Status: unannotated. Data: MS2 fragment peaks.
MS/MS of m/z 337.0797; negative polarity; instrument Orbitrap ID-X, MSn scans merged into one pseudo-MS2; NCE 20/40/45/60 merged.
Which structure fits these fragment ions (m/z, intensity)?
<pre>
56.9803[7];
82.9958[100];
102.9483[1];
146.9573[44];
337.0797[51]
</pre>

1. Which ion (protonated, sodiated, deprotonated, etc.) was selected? [M-H]-
2. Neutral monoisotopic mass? 338.0871
3. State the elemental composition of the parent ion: C14H17N4O2S2-
4. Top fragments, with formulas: 146.9573 C4H3O2S2-, 82.9958 C4H3S-
5. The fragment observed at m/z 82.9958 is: C4H3S-
6. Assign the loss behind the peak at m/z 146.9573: C10H14N4
7. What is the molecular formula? C14H18N4O2S2
8. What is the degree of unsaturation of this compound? 8
9. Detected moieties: sulfonamide; pyrrolidine; thiophene; pyrimidine
10. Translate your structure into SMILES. Cc1nc(N2CCCC2)nc(C)c1NS(=O)(=O)c1cccs1
